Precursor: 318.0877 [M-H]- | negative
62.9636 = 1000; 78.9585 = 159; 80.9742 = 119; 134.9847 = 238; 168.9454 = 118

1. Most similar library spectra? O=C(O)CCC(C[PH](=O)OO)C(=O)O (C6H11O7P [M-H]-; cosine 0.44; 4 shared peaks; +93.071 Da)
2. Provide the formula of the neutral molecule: C9H23NO7P2
3. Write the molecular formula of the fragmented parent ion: C9H22NO7P2-
4. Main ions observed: 134.9847 C3H4O4P-; 78.9585 O3P-; 62.9636 O2P-
5. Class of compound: Organic phosphonic acids and derivatives / Bisphosphonates
6. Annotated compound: Ibandronic Acid
7. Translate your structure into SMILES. CCCCCN(C)CCC(O)(P(=O)(O)O)P(=O)(O)O
8. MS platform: Orbitrap ID-X
9. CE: 60% (normalized)
